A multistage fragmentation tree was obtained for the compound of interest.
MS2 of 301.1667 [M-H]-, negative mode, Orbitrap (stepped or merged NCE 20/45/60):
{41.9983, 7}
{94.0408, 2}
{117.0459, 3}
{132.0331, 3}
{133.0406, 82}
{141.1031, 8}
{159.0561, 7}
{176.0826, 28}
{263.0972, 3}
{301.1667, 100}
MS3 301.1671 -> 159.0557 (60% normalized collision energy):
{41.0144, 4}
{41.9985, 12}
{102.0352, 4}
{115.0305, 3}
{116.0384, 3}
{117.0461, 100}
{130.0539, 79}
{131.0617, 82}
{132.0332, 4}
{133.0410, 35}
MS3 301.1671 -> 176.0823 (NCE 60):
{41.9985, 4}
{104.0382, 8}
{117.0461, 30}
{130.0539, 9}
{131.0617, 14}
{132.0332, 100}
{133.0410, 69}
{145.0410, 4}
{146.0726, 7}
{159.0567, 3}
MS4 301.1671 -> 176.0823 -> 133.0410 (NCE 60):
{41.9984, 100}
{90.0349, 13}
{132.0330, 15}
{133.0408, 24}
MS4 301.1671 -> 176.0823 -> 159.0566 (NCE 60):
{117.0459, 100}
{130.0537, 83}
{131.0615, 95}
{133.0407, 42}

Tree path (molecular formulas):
C16H21N4O2- -(C7H14N2O)-> C9H7N2O-
C16H21N4O2- -(C7H11NO)-> C9H10N3O- -(C2H5N)-> C7H5N2O-
C16H21N4O2- -(C7H11NO)-> C9H10N3O- -(H3N)-> C9H7N2O-
{"formula": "C16H22N4O2", "smiles": "O=C(CCC1CCNC1)NCCn1c(=O)[nH]c2ccccc21"}
